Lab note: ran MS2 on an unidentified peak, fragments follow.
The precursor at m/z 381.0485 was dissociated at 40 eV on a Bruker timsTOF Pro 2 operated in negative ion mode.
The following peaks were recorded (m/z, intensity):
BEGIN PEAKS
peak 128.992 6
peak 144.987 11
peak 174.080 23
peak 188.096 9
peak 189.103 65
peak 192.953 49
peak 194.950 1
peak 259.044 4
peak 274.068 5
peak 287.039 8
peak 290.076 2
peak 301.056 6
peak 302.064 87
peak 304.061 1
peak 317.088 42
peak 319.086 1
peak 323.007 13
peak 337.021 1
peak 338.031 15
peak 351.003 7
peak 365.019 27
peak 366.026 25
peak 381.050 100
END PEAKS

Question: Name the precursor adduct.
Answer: [M-H]-
Question: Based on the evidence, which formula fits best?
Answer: C17H16ClFN2O3S
Question: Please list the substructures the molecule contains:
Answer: lactam, aniline nitrogen, sulfonamide, benzene ring, aryl fluoride, aryl chloride
Question: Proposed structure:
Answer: CC1CC(=O)N(C)c2ccc(NS(=O)(=O)c3ccc(Cl)c(F)c3)cc21
